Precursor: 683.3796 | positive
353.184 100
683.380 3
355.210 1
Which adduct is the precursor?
[2M+Na]+
Which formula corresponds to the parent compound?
C19H26N2O3
Instrument:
Bruker timsTOF Pro 2
Collision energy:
20/40/60 eV combined
CCS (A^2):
260.3
